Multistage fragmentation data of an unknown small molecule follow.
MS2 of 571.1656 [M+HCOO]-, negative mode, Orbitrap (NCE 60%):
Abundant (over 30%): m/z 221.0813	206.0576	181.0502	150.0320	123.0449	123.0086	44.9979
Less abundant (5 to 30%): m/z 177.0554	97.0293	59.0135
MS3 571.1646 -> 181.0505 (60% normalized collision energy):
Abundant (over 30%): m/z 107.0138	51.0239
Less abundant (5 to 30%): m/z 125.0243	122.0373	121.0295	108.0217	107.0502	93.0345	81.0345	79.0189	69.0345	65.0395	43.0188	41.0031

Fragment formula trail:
C25H31O15- -(C16H22O11)-> C9H9O4-
Anyone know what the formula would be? C24H30O13. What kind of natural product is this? Terpenoids / Monoterpenoids. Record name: 6-O-Veratroylcatalpol. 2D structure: OC1C(OC2OC=CC3C(OC(=O)c4ccc(OC)c(OC)c4)C4OC4(CO)C23)OC(CO)C(O)C1O. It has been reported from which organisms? Veronica persica, Veronica kellereri, Veronica cymbalaria, Catalpa ovata and 1 more.
